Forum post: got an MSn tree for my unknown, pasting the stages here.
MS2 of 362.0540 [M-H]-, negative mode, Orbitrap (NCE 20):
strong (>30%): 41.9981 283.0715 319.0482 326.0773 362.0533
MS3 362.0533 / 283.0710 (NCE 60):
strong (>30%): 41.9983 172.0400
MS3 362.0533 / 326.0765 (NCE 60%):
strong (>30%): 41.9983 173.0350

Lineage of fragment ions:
C16H13ClN3O5-, minus CH2ClNO gives C15H11N2O4-
C16H13ClN3O5-, minus ClH gives C16H12N3O5-
1. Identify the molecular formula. C16H14ClN3O5
2. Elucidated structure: O=C(CCl)NCc1cccc2c1C(=O)N(C1CCC(=O)NC1=O)C2=O
3. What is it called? TNF-alpha-IN-1
